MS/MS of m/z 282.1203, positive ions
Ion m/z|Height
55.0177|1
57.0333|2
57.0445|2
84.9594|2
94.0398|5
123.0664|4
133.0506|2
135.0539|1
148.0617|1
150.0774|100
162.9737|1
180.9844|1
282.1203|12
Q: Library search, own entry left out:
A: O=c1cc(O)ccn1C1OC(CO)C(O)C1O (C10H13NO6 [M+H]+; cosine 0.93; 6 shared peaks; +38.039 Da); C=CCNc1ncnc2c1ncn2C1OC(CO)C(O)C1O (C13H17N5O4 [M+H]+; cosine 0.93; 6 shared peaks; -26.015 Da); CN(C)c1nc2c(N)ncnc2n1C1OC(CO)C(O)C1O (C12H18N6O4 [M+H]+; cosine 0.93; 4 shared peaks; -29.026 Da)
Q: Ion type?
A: [M+H]+
Q: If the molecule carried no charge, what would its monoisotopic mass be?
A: 281.1124
Q: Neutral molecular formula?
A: C11H15N5O4
Q: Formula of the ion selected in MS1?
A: C11H16N5O4+
Q: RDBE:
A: 7
Q: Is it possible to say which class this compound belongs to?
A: Purine nucleosides
Q: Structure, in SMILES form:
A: CNc1ncnc2c1ncn2C1OC(CO)C(O)C1O
Q: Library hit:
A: N6-Methyladenosine
Q: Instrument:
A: Orbitrap ID-X
Q: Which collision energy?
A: NCE 20/30/60 merged
